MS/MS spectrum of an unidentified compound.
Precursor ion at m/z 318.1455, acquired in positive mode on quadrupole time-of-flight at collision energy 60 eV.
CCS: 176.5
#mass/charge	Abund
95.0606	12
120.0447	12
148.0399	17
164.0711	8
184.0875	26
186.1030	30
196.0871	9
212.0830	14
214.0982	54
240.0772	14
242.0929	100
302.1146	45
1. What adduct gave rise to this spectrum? [M+H]+
2. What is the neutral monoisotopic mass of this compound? 317.1376
3. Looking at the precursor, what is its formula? C16H20N3O4+
4. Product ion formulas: 302.1146 C15H16N3O4+; 242.0929 C13H12N3O2+; 214.0982 C12H12N3O+
5. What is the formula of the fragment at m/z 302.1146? C15H16N3O4+
6. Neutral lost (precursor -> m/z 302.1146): CH4
7. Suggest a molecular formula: C16H19N3O4
8. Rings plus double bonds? 9
9. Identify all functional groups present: ester; methoxy; benzene ring
10. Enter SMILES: COC(=O)C1CCn2c(nnc2-c2ccc(OC)c(OC)c2)C1
